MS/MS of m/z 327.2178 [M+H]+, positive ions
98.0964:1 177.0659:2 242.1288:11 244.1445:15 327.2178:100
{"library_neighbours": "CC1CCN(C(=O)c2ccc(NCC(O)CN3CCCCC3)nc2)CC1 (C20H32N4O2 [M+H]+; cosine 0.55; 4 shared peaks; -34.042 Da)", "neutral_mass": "326.2107", "formula": "C19H26N4O", "precursor_ion": "C19H27N4O+", "fragments": "244.1445 C14H18N3O+; 242.1288 C14H16N3O+", "smiles": "Cc1ccn2cc(C(=O)N3CCC(N4CCCCC4)CC3)nc2c1", "instrument": "Orbitrap ID-X", "collision_energy": "20% (normalized)"}
